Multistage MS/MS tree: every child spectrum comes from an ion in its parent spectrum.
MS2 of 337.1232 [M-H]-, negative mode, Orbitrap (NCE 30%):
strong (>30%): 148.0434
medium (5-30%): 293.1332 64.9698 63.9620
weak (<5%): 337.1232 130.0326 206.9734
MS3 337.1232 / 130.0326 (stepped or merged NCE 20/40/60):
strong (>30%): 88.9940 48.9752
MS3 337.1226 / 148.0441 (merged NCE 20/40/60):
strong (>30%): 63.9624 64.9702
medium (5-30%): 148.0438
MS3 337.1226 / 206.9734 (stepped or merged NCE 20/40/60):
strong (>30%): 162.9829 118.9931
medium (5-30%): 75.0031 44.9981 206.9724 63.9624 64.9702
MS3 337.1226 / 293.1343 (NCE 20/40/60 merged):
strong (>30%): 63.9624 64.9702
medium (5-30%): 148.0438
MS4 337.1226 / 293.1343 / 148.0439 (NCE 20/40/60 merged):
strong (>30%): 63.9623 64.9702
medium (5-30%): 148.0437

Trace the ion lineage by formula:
C16H21N2O4S-, minus C11H13NO3 gives C5H8NOS-
C16H21N2O4S-, minus C11H11NO2 gives C5H10NO2S-
C16H21N2O4S-, minus CO2 gives C15H21N2O2S-, minus C10H11N gives C5H10NO2S-
FORMULA: C16H22N2O4S
SMILES: O=C(O)C1CCCN(S(=O)(=O)N(Cc2ccccc2)C2CC2)C1
